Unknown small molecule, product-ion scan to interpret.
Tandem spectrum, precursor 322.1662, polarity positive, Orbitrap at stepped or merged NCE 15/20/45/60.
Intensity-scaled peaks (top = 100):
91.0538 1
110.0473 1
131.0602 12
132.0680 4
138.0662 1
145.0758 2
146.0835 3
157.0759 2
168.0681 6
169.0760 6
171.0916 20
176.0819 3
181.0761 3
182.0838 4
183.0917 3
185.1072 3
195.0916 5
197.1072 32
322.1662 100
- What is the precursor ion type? [M+H]+
- what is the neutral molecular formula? C18H19N5O
- Library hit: 2-[1-(6-methoxypyrimidin-4-yl)piperidin-4-yl]-1,8-naphthyridine
- Proposed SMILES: COc1cc(N2CCC(c3ccc4cccnc4n3)CC2)ncn1
